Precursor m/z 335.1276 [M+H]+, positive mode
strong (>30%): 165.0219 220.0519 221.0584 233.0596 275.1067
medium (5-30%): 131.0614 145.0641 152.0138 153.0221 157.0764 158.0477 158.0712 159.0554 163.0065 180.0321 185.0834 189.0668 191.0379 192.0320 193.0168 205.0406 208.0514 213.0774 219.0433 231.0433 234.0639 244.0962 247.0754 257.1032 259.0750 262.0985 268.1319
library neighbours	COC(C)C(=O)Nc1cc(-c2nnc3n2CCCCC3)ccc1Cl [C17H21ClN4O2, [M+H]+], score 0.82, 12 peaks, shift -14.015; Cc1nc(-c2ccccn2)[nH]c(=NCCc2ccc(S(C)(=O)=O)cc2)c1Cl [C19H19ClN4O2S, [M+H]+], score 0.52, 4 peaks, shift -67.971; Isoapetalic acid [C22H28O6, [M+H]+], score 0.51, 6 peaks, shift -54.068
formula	C16H19ClN4O2
fragments	275.1067 C14H16ClN4+; 268.1319 C15H16N4O+; 247.0754 C12H12ClN4+; 244.0962 C12H12N4O2+; 231.0433 C11H8ClN4+; 219.0433 C10H8ClN4+; 213.0774 C11H9N4O+; 192.0320 C9H7ClN3+
smiles	COCC(=O)Nc1cc(-c2nnc3n2CCCCC3)ccc1Cl
instrument	Bruker timsTOF Pro 2
collision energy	60 eV
ccs	179.1
